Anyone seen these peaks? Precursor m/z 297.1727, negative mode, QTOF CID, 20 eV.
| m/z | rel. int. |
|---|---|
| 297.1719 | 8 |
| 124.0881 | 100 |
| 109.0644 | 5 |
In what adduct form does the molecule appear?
[M-H]-
Formula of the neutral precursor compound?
C17H22N4O
Key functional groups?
urea; benzene ring; pyrazole
Canonical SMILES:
CCc1cc(NC(=O)NC2(C)Cc3ccccc3C2)n(C)n1
What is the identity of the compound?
3-(3-ethyl-1-methyl-1H-pyrazol-5-yl)-1-(2-methyl-2,3-dihydro-1H-inden-2-yl)urea
